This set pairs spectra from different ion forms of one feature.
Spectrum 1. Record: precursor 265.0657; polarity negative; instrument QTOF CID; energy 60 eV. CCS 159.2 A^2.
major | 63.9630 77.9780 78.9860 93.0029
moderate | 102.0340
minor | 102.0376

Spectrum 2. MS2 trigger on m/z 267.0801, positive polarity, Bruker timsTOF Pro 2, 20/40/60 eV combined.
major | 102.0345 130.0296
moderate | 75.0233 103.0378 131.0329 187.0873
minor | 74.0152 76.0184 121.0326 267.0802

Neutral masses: 266.0730 from 265.0657 as [M-H]-, 266.0728 from 267.0801 as [M+H]+.
Formula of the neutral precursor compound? C12H14N2O3S
Fragmentation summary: from the [M+H]+ precursor, 187.0873 C11H11N2O+, 130.0296 C8H4NO+, 121.0326 C4H9O2S+, 102.0345 C7H4N+, 75.0233 C6H3+
Putative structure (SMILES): CC(CS(C)(=O)=O)NC(=O)c1ccc(C#N)cc1
